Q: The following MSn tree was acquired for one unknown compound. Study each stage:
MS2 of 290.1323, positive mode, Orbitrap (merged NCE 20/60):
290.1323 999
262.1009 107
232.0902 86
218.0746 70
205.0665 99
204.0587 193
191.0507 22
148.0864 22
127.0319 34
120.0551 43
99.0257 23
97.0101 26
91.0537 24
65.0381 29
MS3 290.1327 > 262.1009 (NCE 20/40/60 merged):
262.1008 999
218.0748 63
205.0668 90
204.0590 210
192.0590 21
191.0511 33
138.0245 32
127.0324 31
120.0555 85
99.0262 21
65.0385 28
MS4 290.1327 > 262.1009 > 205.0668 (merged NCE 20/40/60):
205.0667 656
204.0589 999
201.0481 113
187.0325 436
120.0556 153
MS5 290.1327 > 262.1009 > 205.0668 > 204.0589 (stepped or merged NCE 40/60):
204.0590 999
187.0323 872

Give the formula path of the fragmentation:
C15H20N3OS+ -(C2H4)-> C13H16N3OS+ -(C3H5O)-> C10H11N3S+ -(H)-> C10H10N3S+
{"adduct": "[M+H]+", "formula": "C15H19N3OS", "smiles": "CCNc1cc(-c2nc(C3CCOCC3)cs2)ccn1"}
